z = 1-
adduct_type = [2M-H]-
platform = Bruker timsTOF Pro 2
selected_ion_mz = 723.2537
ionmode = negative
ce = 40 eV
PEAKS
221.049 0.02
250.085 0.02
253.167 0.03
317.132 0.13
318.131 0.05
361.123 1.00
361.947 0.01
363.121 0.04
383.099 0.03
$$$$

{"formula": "C18H22N2O4S", "fragments": "361.123 C18H21N2O4S-", "rdbe": "9"}
